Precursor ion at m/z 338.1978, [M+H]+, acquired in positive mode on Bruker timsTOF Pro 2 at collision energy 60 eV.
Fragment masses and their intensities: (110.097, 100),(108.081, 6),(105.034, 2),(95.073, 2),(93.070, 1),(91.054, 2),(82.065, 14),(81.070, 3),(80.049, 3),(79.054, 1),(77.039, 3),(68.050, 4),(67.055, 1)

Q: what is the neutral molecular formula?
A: C19H23N5O
Q: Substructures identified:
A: tertiary amine; benzene ring; pyrrolidine; pyrazole
Q: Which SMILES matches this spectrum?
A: Cc1cnn(CC2CCCN2C(C)c2nnc(-c3ccccc3)o2)c1
Q: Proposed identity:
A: 2-(1-{2-[(4-methyl-1H-pyrazol-1-yl)methyl]pyrrolidin-1-yl}ethyl)-5-phenyl-1,3,4-oxadiazole
